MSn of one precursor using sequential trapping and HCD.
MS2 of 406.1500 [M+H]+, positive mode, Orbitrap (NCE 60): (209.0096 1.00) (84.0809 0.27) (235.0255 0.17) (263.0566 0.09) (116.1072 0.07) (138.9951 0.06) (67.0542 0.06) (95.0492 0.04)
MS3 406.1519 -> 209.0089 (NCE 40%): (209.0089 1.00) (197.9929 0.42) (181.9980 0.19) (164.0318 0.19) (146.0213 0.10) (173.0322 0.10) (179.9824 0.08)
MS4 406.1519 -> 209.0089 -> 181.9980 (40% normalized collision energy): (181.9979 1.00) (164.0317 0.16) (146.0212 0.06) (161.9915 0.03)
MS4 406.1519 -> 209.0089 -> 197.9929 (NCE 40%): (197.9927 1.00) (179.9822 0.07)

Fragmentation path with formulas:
C18H24ClF3N3O2+ -(C11H19NO2)-> C7H5ClF3N2+ -(CHN)-> C6H4ClF3N+
Q: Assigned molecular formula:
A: C18H23ClF3N3O2
Q: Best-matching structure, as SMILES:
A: COC1CCCN(C(=O)C2CCN(c3ncc(C(F)(F)F)cc3Cl)CC2)C1
